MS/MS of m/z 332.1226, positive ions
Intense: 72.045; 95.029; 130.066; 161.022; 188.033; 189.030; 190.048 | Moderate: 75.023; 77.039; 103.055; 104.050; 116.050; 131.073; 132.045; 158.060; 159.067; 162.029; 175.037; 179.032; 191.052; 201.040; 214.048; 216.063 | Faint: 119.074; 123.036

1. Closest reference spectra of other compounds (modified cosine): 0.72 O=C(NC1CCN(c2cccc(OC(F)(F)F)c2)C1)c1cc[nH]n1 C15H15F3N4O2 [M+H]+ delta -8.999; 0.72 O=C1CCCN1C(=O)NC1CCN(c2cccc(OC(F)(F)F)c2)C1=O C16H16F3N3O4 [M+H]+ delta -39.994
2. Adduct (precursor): [M+H]+
3. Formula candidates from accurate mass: C14H16F3N3O3 (+2.9 ppm), C17H15F2N3O2 (+6.3 ppm), C10H23FN3O4PS (+6.7 ppm), C11H20F3N3O3S (-7.3 ppm); 57 CHNOPSFCl formulas within 10 ppm
4. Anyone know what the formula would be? C14H16F3N3O3
5. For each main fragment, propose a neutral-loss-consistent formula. 190.048 C8H7F3NO+; 188.033 C8H5F3NO+; 161.022 C7H4F3O+; 103.055 C8H7+; 72.045 C3H6NO+
6. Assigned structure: CN(C)C(=O)NC1CCN(c2cccc(OC(F)(F)F)c2)C1=O
7. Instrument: Bruker timsTOF Pro 2
8. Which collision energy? 60 eV
9. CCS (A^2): 174.9
